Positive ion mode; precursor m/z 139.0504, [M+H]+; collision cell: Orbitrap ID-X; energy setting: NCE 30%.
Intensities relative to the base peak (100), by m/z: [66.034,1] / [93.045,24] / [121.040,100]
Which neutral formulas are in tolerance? C6H6N2O2 (+1.4 ppm). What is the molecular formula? C6H6N2O2. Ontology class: Organoheterocyclic compounds > Azoles > Imidazoles. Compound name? urocanic acid. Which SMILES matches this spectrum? O=C(O)C=Cc1cnc[nH]1. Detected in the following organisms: Homo sapiens.
